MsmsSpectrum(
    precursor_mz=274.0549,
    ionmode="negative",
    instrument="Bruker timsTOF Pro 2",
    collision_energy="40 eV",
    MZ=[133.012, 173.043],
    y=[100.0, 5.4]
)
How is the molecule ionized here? [M-H]-. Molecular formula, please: C14H13NO3S. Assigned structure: c12ccccc1cc(C(=O)N1CCCC1C(=O)O)s2. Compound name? (2R)-1-(1-benzothiophene-2-carbonyl)pyrrolidine-2-carboxylic acid.
